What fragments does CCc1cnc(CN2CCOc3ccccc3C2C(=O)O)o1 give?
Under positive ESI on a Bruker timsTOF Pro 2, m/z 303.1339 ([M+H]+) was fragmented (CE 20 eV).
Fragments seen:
1) 110.061(0.321) "C6H8NO+"
2) 148.077(0.070) "C9H10NO+"
3) 178.087(0.065) "C10H12NO2+"
4) 194.082(0.087) "C10H12NO3+"
5) 206.082(0.266) "C11H12NO3+"
6) 257.129(1.000) "C15H17N2O2+"
7) 259.145(0.039) "C15H19N2O2+"
8) 303.134(0.174) "C16H19N2O4+"
